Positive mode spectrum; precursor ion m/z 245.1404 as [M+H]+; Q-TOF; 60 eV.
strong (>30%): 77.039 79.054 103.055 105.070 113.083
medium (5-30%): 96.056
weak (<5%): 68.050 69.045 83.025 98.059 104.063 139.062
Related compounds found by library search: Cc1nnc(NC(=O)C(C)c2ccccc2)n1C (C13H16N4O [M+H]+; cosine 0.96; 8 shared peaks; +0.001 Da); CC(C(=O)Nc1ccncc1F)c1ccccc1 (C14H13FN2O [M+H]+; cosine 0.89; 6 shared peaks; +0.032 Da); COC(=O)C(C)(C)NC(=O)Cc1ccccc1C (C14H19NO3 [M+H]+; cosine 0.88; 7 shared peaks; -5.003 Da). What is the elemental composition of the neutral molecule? C13H16N4O. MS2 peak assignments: 113.083 C4H9N4+, 105.070 C8H9+, 103.055 C8H7+, 79.054 C6H7+, 77.039 C6H5+. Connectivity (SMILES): Cc1ccccc1CC(=O)Nc1nnc(C)n1C. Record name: N-(4,5-dimethyl-4H-1,2,4-triazol-3-yl)-2-(2-methylphenyl)acetamide.
